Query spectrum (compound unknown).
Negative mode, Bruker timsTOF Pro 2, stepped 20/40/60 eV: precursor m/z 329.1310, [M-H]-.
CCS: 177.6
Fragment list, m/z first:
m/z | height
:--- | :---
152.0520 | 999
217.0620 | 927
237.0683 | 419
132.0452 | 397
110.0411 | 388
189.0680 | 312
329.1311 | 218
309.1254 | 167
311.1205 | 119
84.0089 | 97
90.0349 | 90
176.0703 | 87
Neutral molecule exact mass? 330.1380
Composition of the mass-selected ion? C18H18FN2O3-
Top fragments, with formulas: 237.0683 C11H10FN2O3-; 217.0620 C11H9N2O3-; 152.0520 C8H7FNO-
Which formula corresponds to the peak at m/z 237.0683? C11H10FN2O3-
Which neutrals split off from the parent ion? C7H8 (toluene) to 237.0683
Provide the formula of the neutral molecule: C18H19FN2O3
Compute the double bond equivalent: 10
functional_groups: amide; alcohol; benzene ring; aryl fluoride
Structural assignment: CC(=O)Nc1ccc(F)c(C(=O)NCC(O)Cc2ccccc2)c1
